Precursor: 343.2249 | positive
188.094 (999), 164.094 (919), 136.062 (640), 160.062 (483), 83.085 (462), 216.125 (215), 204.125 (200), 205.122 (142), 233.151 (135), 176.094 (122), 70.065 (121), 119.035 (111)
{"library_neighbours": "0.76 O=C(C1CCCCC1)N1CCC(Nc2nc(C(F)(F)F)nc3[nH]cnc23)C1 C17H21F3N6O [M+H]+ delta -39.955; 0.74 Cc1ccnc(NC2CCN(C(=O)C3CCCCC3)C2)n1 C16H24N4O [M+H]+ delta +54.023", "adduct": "[M+H]+", "formula": "C18H26N6O", "diagnostic_ions": "136.062 = protonated adenine, 70.065 = pyrrolinium (proline/pyrrolidine immonium)", "rdbe": "9", "smiles": "CCn1cnc2c(NC3CCN(C(=O)C4CCCCC4)C3)ncnc21", "name": "N-(1-cyclohexanecarbonylpyrrolidin-3-yl)-9-ethyl-9H-purin-6-amine", "instrument": "Bruker timsTOF Pro 2", "collision_energy": "60 eV", "ccs": "186.0"}
